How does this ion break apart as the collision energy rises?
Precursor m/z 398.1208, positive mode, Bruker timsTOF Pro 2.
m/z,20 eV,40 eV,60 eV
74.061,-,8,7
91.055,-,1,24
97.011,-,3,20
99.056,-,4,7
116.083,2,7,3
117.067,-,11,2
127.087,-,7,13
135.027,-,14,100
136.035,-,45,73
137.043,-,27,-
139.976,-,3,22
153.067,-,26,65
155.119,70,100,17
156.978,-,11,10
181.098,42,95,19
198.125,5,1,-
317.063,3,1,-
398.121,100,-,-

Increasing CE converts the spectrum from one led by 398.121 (C17H24N3O4S2+) to one led by 135.027 (C8H7S+).
The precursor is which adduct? [M+H]+
MS2 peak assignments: 181.098 C9H13N2O2+; 156.978 C6H5OS2+; 155.119 C8H15N2O+; 153.067 C7H9N2O2+; 137.043 C8H9S+; 135.027 C8H7S+; 127.087 C6H11N2O+; 97.011 C5H5S+
Elemental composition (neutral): C17H23N3O4S2
2D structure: CC1CC(NC(=O)N2CC(NC(=O)C3CCC3)C2)c2ccsc2S1(=O)=O
